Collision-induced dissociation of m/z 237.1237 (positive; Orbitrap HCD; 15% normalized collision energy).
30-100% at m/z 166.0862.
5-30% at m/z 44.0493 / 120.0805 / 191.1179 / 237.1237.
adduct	[M+H]+
neutral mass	236.1161
precursor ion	C12H17N2O3+
fragments	191.1179 C11H15N2O+; 166.0862 C9H12NO2+; 120.0805 C8H10N+; 44.0493 C2H6N+
neutral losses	CH2O2 (formic acid (or H2O + CO)) to 191.1179
diagnostic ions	120.0805 = phenylalanine immonium
formula	C12H16N2O3
rdbe	6
class	Carboxylic acids and derivatives / Amino acids, peptides, and analogues
groups	carboxylic acid; amide; primary amine; benzene ring
smiles	CC(N)C(=O)NC(Cc1ccccc1)C(=O)O
name	Ala-phe
